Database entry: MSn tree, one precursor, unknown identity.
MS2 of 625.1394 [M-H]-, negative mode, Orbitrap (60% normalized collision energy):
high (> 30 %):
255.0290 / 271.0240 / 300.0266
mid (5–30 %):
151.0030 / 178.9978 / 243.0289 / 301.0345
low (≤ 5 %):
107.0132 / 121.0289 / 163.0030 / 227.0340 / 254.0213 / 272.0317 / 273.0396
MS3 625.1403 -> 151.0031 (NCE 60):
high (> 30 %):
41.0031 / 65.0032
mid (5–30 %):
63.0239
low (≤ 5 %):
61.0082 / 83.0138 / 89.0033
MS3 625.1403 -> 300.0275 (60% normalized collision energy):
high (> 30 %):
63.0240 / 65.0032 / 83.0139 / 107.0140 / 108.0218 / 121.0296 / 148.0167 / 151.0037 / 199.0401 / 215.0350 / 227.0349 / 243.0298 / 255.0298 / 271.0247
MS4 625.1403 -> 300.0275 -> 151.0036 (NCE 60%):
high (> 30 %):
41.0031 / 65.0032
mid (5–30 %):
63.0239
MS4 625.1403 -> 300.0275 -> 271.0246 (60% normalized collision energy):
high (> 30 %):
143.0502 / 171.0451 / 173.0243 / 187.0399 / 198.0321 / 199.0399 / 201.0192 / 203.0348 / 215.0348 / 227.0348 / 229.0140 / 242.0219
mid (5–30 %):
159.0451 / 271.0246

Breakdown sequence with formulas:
C27H29O17- -(C12H21O10)-> C15H8O7- -(CHO)-> C14H7O6-
Formula	C27H30O17
Smiles	O=c1c(OC2OC(COC3OC(CO)C(O)C(O)C3O)C(O)C(O)C2O)c(-c2ccc(O)c(O)c2)oc2cc(O)cc(O)c12
Name	Quercetin 3-gentiobioside
